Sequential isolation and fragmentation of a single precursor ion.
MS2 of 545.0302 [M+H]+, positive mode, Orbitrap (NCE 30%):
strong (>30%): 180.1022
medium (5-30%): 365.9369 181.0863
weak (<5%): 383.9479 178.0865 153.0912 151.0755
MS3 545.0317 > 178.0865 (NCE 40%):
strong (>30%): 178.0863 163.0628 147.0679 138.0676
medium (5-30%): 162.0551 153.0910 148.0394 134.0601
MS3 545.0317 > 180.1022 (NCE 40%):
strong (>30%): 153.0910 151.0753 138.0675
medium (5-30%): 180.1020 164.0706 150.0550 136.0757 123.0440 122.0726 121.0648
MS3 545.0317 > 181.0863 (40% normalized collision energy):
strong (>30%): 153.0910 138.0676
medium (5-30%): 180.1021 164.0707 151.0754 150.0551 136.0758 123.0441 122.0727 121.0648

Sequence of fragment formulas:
C23H18Cl2F3N2O4S+ -(C13H6Cl2F3NO2S)-> C10H12NO2+
C23H18Cl2F3N2O4S+ -(C13H4Cl2F3NO2S)-> C10H14NO2+
FORMULA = C23H17Cl2F3N2O4S
SMILES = COc1cc2c(cc1OC)CN(C(=O)c1c(Sc3c(Cl)cccc3Cl)cc(C(F)(F)F)[nH]c1=O)C2
